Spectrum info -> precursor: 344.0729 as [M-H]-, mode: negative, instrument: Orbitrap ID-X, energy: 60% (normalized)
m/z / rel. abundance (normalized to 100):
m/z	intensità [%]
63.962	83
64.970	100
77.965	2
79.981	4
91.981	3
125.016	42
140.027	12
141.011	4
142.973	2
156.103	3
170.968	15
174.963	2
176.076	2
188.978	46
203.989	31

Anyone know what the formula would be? C15H20ClNO4S
Structural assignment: c1c(Cl)ccc(C)c1S(=O)(=O)N1CCCC(CCC(=O)O)C1
Common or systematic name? 3-[1-(5-chloro-2-methylbenzenesulfonyl)piperidin-3-yl]propanoic acid
